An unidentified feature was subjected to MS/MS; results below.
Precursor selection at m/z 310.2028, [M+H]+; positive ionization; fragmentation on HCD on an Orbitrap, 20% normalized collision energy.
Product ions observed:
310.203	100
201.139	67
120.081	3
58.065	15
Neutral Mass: 309.1953
Precursor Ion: C18H24N5+
Fragments: 201.139 C13H17N2+, 58.065 C3H8N+
Formula: C18H23N5
Rdbe: 10
Groups: tertiary amine, aniline nitrogen, benzene ring, pyrrolidine
Smiles: c1ccc(N2CC3CN(Cc4nnc5n4CCC5)CC3C2)cc1
